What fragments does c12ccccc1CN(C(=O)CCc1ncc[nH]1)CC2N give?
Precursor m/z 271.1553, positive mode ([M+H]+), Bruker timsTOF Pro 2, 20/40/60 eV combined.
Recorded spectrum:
81.0459 49 C4H5N2+
95.0615 16 C5H7N2+
115.0556 3 C9H7+
117.0584 4 C8H7N+
123.0564 100 C6H7N2O+
130.0661 16 C9H8N+
132.0817 46 C9H10N+
140.0828 7 C6H10N3O+
149.1082 6 C9H13N2+
254.1297 17 C15H16N3O+
271.1562 26 C15H19N4O+
